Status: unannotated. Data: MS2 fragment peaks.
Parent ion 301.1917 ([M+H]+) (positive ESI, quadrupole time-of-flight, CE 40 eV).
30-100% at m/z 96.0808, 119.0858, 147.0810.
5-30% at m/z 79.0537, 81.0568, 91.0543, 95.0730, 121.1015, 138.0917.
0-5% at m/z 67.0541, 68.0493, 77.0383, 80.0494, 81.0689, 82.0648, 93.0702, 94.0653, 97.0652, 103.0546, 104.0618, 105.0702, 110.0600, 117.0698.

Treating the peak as [M+H]+ leaves a neutral of 301.1917 - 1.0073 = 300.1844 Da.
Neutral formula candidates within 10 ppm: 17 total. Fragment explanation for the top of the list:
C18H24N2O2 +2.2 ppm, 93%
C8H22F2N8O2 +3.5 ppm, 67%
C8H25FN8OS -3.9 ppm, 67%
C13H25ClN6 +5.0 ppm, 84%
C11H21FN8O +7.3 ppm, 94%
Coverage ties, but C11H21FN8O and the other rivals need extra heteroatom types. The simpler C18H24N2O2 is right (+2.2 ppm; RDBE 8).
What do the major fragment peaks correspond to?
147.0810 C10H11O+, loss of C8H14N2O
138.0917 C8H12NO+, loss of C10H13NO
121.1015 C9H13+, loss of C9H12N2O2
119.0858 C9H11+, loss of C9H14N2O2
96.0808 C6H10N+, loss of C12H15NO2
95.0730 C6H9N+, loss of C12H16NO2
81.0568 C5H7N+, loss of C13H18NO2
Interpreted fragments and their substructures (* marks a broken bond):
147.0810 *C(=O)c1c(C)cc(C)cc1C
138.0917 *C(C)Cc1c(C)noc1C
121.1015 *c1c(C)cc(C)cc1C
119.0858 *c1c(C)cc(C)cc1C
The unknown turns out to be N-[1-(3,5-dimethyl-1,2-oxazol-4-yl)propan-2-yl]-2,4,6-trimethylbenzamide; its formula is C18H24N2O2 and its SMILES is Cc1cc(C)c(C(=O)NC(C)Cc2c(C)noc2C)c(C)c1.
